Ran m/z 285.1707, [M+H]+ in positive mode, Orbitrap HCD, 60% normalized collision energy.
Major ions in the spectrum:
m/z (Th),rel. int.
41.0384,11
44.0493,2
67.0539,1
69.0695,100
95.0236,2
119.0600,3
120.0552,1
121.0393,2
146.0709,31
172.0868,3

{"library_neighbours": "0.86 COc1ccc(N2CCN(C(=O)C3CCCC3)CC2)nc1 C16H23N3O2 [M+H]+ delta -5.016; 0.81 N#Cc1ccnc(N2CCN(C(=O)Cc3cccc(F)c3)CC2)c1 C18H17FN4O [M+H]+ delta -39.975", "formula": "C16H20N4O", "fragments": "146.0709 C8H8N3+; 69.0695 C5H9+; 41.0384 C3H5+", "smiles": "N#Cc1cccc(N2CCN(C(=O)C3CCCC3)CC2)n1"}
